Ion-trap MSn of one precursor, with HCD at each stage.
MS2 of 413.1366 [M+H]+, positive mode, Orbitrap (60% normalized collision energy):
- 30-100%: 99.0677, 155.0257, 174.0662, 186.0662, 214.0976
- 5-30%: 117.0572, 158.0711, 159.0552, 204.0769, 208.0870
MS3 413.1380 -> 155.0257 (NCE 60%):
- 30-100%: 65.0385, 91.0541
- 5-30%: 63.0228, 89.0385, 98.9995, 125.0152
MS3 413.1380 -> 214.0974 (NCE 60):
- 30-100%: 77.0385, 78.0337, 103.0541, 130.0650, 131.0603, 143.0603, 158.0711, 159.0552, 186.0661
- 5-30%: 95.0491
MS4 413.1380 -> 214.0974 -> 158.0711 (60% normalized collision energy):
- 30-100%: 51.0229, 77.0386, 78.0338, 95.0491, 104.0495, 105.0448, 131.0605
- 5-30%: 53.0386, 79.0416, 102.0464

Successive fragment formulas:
C21H22ClN4O3+ -(C13H14N4O2)-> C8H8ClO+
C21H22ClN4O3+ -(C9H10ClNO2)-> C12H12N3O+ -(C3H4O)-> C9H8N3+
Write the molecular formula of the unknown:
C21H21ClN4O3
Give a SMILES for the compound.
Cc1cc(OCC(=O)NCCCn2nc(-c3ccncc3)ccc2=O)ccc1Cl
